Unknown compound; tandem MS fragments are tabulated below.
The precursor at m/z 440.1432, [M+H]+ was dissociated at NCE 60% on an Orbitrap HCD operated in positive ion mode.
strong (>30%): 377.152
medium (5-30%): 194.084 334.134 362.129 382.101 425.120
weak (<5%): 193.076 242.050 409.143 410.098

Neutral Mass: 439.1354
Precursor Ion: C26H22N3O2S+
Fragments: 425.120 C25H19N3O2S+; 377.152 C25H19N3O+; 194.084 C13H10N2+
Neutral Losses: CH3 (a methyl radical) to 425.120
Formula: C26H21N3O2S
Rdbe: 18
Class: Azoles / Imidazoles
Groups: methoxy; benzene ring; pyridine; imidazole
Smiles: c1cc(OC)cc2ccc(-c3nc(-c4ccc([S+](C)[O-])cc4)[nH]c3-c3ccncc3)cc12
